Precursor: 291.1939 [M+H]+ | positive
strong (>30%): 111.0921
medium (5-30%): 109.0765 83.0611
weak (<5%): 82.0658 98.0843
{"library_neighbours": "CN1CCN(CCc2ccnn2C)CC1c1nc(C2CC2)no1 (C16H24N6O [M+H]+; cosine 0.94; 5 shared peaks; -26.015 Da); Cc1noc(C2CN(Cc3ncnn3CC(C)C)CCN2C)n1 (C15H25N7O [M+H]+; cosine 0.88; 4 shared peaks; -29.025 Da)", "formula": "C14H22N6O", "fragments": "111.0921 C6H11N2+, 109.0765 C6H9N2+, 98.0843 C5H10N2+, 83.0611 C4H7N2+, 82.0658 C5H8N+", "name": "1-methyl-2-(3-methyl-1,2,4-oxadiazol-5-yl)-4-[2-(1-methyl-1H-pyrazol-5-yl)ethyl]piperazine", "smiles": "Cc1noc(C2CN(CCc3ccnn3C)CCN2C)n1", "instrument": "Bruker timsTOF Pro 2", "collision_energy": "40 eV"}
